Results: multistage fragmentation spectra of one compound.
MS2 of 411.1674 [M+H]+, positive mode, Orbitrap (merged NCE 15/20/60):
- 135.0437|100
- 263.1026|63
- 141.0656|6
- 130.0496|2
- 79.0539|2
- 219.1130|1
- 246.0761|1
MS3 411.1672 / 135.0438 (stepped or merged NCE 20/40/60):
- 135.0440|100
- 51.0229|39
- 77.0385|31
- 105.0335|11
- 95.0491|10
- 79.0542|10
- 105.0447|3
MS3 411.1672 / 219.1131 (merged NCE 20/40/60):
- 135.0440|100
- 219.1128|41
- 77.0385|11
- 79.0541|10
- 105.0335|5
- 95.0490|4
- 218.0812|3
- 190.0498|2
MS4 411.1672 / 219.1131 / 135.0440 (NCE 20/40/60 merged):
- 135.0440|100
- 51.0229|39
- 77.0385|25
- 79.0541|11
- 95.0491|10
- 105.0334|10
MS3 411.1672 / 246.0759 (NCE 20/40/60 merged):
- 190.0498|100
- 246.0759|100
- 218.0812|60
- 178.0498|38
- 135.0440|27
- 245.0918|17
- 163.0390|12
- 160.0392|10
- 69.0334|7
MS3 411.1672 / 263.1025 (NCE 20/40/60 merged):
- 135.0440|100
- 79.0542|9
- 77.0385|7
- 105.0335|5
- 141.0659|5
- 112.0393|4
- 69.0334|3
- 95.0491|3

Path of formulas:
C21H23N4O5+, minus C13H16N4O3 gives C8H7O2+
C21H23N4O5+, minus C9H8N2O3 gives C12H15N2O2+, minus C4H8N2 gives C8H7O2+
C21H23N4O5+, minus C8H11N3O gives C13H12NO4+
C21H23N4O5+, minus C8H8N2O gives C13H15N2O4+
Formula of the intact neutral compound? C21H22N4O5. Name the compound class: Carboxylic acids and derivatives / Amino acids, peptides, and analogues. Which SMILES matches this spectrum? O=C(CCCNC(=O)N1CC(=O)Nc2ccccc21)NCc1ccc2c(c1)OCO2. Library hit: N-{4-[(1,3-benzodioxol-5-ylmethyl)amino]-4-oxobutyl}-3-hydroxyquinoxaline-1(2H)-carboxamide.
